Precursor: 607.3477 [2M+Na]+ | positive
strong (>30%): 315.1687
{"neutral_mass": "292.1787", "formula": "C16H24N2O3", "instrument": "Bruker timsTOF Pro 2", "collision_energy": "20 eV", "ccs": "252.7"}
